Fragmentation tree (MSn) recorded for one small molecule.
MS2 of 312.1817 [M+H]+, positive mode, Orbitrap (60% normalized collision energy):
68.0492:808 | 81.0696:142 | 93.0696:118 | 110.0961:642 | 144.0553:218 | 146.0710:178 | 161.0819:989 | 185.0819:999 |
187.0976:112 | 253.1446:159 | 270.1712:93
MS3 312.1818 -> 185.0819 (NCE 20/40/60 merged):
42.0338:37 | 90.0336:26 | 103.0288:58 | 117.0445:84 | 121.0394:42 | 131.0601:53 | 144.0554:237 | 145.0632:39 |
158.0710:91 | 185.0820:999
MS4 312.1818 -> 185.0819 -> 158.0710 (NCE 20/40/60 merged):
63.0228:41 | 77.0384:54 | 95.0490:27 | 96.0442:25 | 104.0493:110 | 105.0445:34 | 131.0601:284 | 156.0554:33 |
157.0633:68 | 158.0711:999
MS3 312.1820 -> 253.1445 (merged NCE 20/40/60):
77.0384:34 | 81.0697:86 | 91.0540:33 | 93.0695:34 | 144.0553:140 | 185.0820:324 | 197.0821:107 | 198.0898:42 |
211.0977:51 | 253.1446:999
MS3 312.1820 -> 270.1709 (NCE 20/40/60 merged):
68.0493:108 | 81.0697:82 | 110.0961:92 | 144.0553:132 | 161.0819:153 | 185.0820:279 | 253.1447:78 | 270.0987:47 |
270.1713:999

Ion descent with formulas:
C17H22N5O+ -(C7H13NO)-> C10H9N4+ -(CHN)-> C9H8N3+
C17H22N5O+ -(C2H5NO)-> C15H17N4+
C17H22N5O+ -(C2H2O)-> C15H20N5+
FORMULA	C17H21N5O
SMILES	CC(=O)N1CC2CC(C)N(c3nc(C)nc4cnccc34)C2C1
